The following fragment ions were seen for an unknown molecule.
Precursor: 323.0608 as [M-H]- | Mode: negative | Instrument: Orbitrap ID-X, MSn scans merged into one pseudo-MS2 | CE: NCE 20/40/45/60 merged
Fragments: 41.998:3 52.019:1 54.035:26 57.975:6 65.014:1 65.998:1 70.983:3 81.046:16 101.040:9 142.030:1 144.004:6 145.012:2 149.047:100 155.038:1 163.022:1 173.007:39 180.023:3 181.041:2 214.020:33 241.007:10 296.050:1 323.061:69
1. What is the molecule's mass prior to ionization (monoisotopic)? 324.0681
2. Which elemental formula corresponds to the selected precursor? C16H11N4O2S-
3. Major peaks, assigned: 241.007 C12H5N2O2S-; 214.020 C11H6N2OS-; 81.046 C4H5N2-
4. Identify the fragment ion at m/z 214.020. C11H6N2OS-
5. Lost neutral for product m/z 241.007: C4H6N2
6. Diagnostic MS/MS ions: 41.998 = cyanate
7. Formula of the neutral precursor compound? C16H12N4O2S
8. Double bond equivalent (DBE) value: 13
9. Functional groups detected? amide, benzene ring, furan, pyrazole, thiazole
10. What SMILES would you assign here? c1cc(C(=O)Nc2nc(-c3cc4ccccc4o3)cs2)n(C)n1
